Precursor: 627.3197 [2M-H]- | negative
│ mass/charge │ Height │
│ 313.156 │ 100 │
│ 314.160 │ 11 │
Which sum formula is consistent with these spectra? C18H22N2O3
Which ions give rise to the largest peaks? 313.156 C18H21N2O3-
MS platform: Bruker timsTOF Pro 2
CE: stepped 20/40 eV
Collision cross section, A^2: 260.7
